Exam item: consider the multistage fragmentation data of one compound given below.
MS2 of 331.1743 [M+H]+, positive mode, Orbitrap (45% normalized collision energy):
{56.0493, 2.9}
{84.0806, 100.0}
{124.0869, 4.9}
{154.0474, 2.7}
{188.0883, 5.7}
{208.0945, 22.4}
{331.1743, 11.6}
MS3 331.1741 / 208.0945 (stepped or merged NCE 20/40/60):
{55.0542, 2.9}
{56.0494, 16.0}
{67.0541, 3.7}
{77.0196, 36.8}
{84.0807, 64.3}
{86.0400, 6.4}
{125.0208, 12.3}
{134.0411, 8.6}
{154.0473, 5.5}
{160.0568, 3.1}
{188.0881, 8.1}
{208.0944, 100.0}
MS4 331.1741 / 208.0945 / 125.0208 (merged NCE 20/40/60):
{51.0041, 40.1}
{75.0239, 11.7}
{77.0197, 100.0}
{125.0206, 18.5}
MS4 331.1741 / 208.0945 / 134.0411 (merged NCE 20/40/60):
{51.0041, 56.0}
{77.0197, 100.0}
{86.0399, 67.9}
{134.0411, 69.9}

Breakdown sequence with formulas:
C15H22F3N4O+, minus C6H9N3 gives C9H13F3NO+, minus C5H9N gives C4H4F3O+
C15H22F3N4O+, minus C6H9N3 gives C9H13F3NO+, minus C4H7F gives C5H6F2NO+
1. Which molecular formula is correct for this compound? C15H21F3N4O
2. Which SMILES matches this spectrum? Cc1cnc(N(C)C2CCCN(C(=O)CCC(F)(F)F)C2)nc1
